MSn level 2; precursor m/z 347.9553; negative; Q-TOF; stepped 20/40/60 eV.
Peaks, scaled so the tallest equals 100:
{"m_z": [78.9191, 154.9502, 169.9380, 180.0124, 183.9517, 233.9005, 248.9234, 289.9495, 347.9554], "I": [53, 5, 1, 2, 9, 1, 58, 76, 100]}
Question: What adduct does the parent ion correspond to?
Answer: [M-H-H2O]-
Question: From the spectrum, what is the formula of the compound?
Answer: C11H14BrNO6S
Question: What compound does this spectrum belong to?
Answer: (2R)-2-(3-bromo-4-methoxybenzenesulfonamido)-4-hydroxybutanoic acid
Question: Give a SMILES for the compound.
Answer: COc1ccc(S(=O)(=O)NC(CCO)C(=O)O)cc1Br
